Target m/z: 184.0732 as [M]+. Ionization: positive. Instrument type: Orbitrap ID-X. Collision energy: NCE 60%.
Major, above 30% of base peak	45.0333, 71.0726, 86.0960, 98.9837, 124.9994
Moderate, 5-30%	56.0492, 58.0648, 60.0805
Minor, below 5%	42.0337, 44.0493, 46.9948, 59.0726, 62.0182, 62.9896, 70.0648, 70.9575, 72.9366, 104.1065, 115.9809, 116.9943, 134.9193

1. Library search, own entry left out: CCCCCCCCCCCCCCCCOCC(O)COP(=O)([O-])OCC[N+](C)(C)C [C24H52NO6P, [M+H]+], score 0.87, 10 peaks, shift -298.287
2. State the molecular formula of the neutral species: C5H15NO4P+
3. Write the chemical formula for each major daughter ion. 124.9994 C2H6O4P+; 98.9837 H4O4P+; 86.0960 C5H12N+; 71.0726 C4H9N+; 45.0333 C2H5O+
4. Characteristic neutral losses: C3H9N (trimethylamine) to 124.9994; H3O4P (phosphoric acid) to 86.0960
5. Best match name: phosphocholine
6. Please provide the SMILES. C[N+](C)(C)CCOP(=O)(O)O
7. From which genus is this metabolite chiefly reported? Homo
